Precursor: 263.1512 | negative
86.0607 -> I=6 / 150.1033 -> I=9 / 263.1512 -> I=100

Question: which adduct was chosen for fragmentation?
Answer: [M-H]-
Question: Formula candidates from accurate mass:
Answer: C13H20N4O2 (-0.6 ppm), C13H28OS2 (+1.2 ppm), C8H21ClN8 (+2.7 ppm), C12H24O6 (+4.5 ppm), C10H21FN4O3 (-4.9 ppm)
Question: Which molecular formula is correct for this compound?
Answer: C13H20N4O2
Question: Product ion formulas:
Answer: 150.1033 C8H12N3-; 86.0607 C4H8NO-
Question: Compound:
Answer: N-(2-tert-butylpyrimidin-5-yl)morpholine-4-carboxamide
Question: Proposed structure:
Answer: CC(C)(C)c1ncc(NC(=O)N2CCOCC2)cn1
Question: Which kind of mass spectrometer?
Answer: Orbitrap ID-X
Question: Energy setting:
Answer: NCE 20%
